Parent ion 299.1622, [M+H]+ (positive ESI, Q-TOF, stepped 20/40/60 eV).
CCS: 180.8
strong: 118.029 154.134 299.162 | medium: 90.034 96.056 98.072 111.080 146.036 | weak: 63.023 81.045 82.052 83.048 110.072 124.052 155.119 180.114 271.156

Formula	C15H18N6O
Smiles	CC(C)Cc1cc(NC(=O)c2ccc3[nH]nnc3c2)n(C)n1
Name	N-[1-methyl-3-(2-methylpropyl)-1H-pyrazol-5-yl]-1H-1,2,3-benzotriazole-5-carboxamide
